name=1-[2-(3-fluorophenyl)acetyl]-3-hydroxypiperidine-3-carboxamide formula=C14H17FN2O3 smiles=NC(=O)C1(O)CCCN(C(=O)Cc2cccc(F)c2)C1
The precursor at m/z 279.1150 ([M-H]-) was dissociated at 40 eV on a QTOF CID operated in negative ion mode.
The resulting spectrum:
(80.0510 2) C5H6N-
(98.0615 30) C5H8NO-
(109.0462 4) C7H6F-
(135.0261 75) C8H4FO-
(143.0833 100) C6H11N2O2-
CCS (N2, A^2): 165.0
